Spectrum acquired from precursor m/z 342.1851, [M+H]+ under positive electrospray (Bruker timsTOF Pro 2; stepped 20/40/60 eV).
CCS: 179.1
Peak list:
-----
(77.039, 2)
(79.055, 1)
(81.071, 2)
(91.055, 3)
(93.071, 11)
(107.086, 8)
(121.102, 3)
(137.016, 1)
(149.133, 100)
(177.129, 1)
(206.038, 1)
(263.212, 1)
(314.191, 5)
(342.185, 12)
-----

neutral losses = CO (carbon monoxide) to 314.191
formula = C16H27N3O3S
groups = amide, sulfonamide, piperazine
smiles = S(N)(=O)(=O)N1CCN(C(=O)C23CC4CC(CC(C)(C4)C2)C3)CC1
